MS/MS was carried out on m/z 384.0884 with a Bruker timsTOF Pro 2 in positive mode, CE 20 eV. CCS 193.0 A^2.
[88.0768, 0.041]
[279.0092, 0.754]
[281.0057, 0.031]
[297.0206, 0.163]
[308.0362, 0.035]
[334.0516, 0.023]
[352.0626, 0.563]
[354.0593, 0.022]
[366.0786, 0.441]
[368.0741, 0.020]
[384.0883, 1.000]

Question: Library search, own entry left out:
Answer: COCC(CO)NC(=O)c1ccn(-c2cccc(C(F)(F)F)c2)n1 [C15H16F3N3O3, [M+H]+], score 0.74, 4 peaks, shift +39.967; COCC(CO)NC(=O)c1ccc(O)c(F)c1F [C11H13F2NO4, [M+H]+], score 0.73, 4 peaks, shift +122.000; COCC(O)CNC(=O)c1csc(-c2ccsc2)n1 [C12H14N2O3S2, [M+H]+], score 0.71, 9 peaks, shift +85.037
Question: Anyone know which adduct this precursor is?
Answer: [M+H]+
Question: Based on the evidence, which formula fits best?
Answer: C17H19Cl2N3O3
Question: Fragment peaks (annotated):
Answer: 366.0786 C17H18Cl2N3O2+, 352.0626 C16H16Cl2N3O2+, 308.0362 C14H12Cl2N3O+, 279.0092 C13H9Cl2N2O+, 88.0768 C4H10NO+
Question: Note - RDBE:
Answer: 9
Question: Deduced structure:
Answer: COCC(O)CNC(=O)c1nn(-c2ccc(Cl)cc2Cl)c2c1CCC2
Question: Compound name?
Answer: 1-(2,4-dichlorophenyl)-N-[(2S)-2-hydroxy-3-methoxypropyl]-1H,4H,5H,6H-cyclopenta[c]pyrazole-3-carboxamide
